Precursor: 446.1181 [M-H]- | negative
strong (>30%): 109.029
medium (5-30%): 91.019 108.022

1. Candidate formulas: C24H21N3O4S (+0.2 ppm), C16H17N9O7 (+0.6 ppm), C22H23FNO6P (+1.5 ppm), C27H20F3NS (-3.3 ppm); 129 CHNOPSFCl formulas within 5 ppm
2. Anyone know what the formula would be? C24H21N3O4S
3. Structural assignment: CCN1C(=O)c2cccnc2Sc2cc(CNC(=O)C3COc4ccccc4O3)ccc21
4. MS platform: Orbitrap ID-X, MSn scans merged into one pseudo-MS2
5. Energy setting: stepped or merged NCE 20/30/40/60
